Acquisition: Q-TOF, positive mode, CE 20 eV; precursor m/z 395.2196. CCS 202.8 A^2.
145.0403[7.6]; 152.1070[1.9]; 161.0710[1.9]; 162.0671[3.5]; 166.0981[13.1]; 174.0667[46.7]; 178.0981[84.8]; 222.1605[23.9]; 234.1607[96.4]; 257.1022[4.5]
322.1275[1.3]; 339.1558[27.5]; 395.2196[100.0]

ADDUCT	[M+H]+
NEUTRAL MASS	394.2117
FORMULA	C21H26N6O2
FRAGMENTS	339.1558 C17H19N6O2+; 234.1607 C13H20N3O+; 222.1605 C12H20N3O+; 178.0981 C9H12N3O+; 174.0667 C9H8N3O+
SMILES	n1cc(C2C(CNC(=O)c3ccn4cncc4c3)CC(=O)N2C(C)(C)C)cn1C
